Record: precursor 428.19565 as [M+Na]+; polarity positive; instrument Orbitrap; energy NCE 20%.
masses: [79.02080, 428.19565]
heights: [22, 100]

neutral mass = 405.2064
formula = C21H28FN3O4
precursor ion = C21H28FN3NaO4+
